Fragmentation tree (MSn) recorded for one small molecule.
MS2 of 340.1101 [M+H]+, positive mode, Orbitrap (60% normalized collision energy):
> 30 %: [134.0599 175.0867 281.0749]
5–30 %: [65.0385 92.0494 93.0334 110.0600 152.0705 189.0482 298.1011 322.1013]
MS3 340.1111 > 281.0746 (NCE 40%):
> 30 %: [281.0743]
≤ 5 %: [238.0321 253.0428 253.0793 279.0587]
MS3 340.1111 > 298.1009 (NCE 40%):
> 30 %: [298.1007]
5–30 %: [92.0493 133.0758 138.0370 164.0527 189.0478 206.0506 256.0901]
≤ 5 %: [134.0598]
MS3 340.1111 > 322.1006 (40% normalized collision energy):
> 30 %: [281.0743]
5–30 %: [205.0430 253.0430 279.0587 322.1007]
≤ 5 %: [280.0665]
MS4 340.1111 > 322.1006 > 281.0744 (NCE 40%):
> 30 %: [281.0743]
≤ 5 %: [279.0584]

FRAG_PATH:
C18H18N3O2S+ -(C2H5NO)-> C16H13N2OS+
C18H18N3O2S+ -(C2H2O)-> C16H16N3OS+
C18H18N3O2S+ -(H2O)-> C18H16N3OS+ -(C2H3N)-> C16H13N2OS+
- Molecular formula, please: C18H17N3O2S
- Proposed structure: CC(=O)Nc1cccc(Oc2nc(C)nc3sc4c(c23)CCC4)c1
